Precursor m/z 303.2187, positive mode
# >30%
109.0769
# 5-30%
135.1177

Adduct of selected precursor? [M+H]+. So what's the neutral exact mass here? 302.2107. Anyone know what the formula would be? C17H26N4O. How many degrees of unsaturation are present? 7. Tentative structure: CC(NC(=O)NC12CC3CC(CC(C3)C1)C2)c1ccn(C)n1. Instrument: Bruker timsTOF Pro 2. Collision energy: 40 eV. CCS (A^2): 176.4.
